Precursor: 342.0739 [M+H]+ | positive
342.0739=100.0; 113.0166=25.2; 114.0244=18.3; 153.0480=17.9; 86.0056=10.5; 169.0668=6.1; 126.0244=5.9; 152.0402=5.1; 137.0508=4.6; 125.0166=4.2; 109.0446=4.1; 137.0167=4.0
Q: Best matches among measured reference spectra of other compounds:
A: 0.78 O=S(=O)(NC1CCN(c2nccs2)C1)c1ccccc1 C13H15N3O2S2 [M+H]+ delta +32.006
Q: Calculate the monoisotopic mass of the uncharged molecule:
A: 341.0668
Q: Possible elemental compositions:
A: C14H16FN3O2S2 (-0.5 ppm), C13H16Cl2F3N3 (-2.1 ppm), C11H14F3N3O4S (+2.7 ppm), C10H19ClF3NO4S (-2.7 ppm), C8H19Cl2F2N5OS (+3.2 ppm); 50 CHNOPSFCl formulas within 5 ppm
Q: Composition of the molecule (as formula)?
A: C14H16FN3O2S2
Q: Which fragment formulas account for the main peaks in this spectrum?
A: 153.0480 C7H9N2S+; 126.0244 C5H6N2S+; 114.0244 C4H6N2S+; 113.0166 C4H5N2S+; 86.0056 C3H4NS+
Q: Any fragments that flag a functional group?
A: 109.0446 = fluorobenzyl
Q: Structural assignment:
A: S(=O)(=O)(NC1CCN(c2nccs2)C1)c1ccc(F)c(C)c1
Q: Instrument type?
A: Orbitrap ID-X
Q: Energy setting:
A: NCE 20/45/60 merged
